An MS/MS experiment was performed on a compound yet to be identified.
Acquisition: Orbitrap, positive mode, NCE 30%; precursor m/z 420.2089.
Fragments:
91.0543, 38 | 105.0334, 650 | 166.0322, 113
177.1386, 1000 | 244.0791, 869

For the [M+H]+ case the neutral comes to 420.2089 - 1.0073 = 419.2016 Da.
Mass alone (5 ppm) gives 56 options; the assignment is C25H29N3OS, error -3.6 ppm, RDBE 13.
Reading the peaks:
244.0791 C14H14NOS+, loss of C11H16N2
177.1386 C11H17N2+, loss of C14H13NOS
166.0322 C8H8NOS+, loss of C17H22N2
105.0334 C7H5O+, loss of C18H25N3S; benzoyl
91.0543 C7H7+, loss of C18H23N3OS; benzyl/tropylium
Fragments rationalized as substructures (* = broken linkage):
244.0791 *Cc1cc(CC)sc1NC(=O)c1ccccc1
177.1386 *N1CCN(Cc2ccccc2)CC1
166.0322 *Cc1cc(CC)sc1NC(*)=O
105.0334 *C(=O)c1ccccc1
The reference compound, N1(Cc2ccccc2)CCN(Cc2cc(CC)sc2NC(=O)c2ccccc2)CC1, has the formula C25H29N3OS.
